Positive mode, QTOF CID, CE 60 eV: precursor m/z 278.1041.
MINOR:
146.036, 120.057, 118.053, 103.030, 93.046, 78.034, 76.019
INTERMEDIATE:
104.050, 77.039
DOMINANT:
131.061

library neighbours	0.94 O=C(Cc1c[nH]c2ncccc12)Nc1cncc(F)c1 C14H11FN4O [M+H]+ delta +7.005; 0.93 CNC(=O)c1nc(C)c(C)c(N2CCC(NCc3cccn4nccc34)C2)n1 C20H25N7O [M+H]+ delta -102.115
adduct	[M+H]+
neutral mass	277.0964
candidate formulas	C15H11N5O (+1.7 ppm), C8H17F2NO7 (-1.7 ppm), C12H12FN5O2 (-2.5 ppm); 23 CHNOPSFCl formulas within 10 ppm
formula	C15H11N5O
groups	amide, nitrile, pyridine
smiles	N#Cc1cncc(NC(=O)Cc2c[nH]c3ncccc23)c1
